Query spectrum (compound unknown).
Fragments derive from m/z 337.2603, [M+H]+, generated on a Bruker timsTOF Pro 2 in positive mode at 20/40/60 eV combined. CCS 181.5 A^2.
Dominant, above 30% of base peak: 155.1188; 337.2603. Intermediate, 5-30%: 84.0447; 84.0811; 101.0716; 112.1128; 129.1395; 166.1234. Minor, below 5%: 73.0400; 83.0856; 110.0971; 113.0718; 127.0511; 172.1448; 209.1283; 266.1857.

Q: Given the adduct [M+H]+, what is the neutral mass? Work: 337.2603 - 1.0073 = 336.2530 Da.
Within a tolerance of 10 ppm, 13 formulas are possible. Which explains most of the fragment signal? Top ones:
C18H32N4O2 +1.5 ppm, 96%
C15H33FN4O3 -1.9 ppm, 34%
C11H29FN10O +6.1 ppm, 80%
Flag: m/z 127.0511 has no C11H29FN10O-derived formula; C18H32N4O2 gives C5H7N2O2+.
Result: C18H32N4O2 explains the most MS/MS signal at +1.5 ppm, RDBE 5.
Main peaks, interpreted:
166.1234 C10H16NO+, loss of C8H17N3O
155.1188 C8H15N2O+, loss of C10H18N2O
129.1395 C7H17N2+, loss of C11H16N2O2
127.0511 C5H7N2O2+, loss of C13H26N2
112.1128 C7H14N+, loss of C11H19N3O2
101.0716 C4H9N2O+, loss of C14H24N2O
84.0811 C5H10N+, loss of C13H23N3O2
84.0447 C4H6NO+, loss of C14H27N3O
Explained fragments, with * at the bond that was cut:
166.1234 *C1CC(=O)N(C2CCCCC2)C1
155.1188 *C(=O)NCCCN1CCCC1
129.1395 *NCCCN1CCCC1
127.0511 *C(=O)NC1CC(=O)N(*)C1
Solution: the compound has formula C18H32N4O2 and SMILES O=C(NCCCN1CCCC1)NC1CC(=O)N(C2CCCCC2)C1.
Stereochemistry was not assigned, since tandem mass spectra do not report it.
